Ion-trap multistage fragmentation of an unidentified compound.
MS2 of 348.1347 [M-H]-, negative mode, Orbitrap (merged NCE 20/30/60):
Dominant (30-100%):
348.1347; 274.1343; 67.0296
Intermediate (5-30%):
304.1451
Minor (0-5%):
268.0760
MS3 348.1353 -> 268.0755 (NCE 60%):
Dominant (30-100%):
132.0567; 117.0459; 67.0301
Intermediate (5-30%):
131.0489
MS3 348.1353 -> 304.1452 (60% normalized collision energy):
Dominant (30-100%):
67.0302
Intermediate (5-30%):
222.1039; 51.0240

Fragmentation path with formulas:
C20H18N3O3- -(CO2)-> C19H18N3O-
Elemental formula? C20H19N3O3. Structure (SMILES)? O=C(O)C1CCOC1c1cncc(-c2cccc(Cn3cccn3)c2)c1.
